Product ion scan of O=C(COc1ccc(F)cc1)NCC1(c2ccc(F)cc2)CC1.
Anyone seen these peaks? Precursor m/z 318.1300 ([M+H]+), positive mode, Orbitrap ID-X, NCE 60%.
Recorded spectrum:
dominant (>30%):
97.0444,109.0444,125.0393
intermediate (5-30%):
84.0804,91.0538,95.0488,103.0539,105.0695,113.0393,121.0444,123.0601,129.0695,134.0525,147.0256,147.0600,149.0756,150.0712,166.1029
